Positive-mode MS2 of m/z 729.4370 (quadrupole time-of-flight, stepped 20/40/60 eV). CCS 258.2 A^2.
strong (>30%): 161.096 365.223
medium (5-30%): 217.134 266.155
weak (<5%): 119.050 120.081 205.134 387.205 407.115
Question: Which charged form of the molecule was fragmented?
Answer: [2M+H]+
Question: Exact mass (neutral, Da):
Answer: 364.2151
Question: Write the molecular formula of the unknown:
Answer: C23H28N2O2
Question: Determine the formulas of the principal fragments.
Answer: 365.223 C23H29N2O2+, 266.155 C18H20NO+, 217.134 C13H17N2O+, 161.096 C11H13O+
Question: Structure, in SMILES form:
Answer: CC1(C)Cc2cccc(CNc3cccc(CN4CCCCC4=O)c3)c2O1
Question: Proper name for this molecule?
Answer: 1-[(3-{[(2,2-dimethyl-2,3-dihydro-1-benzofuran-7-yl)methyl]amino}phenyl)methyl]piperidin-2-one
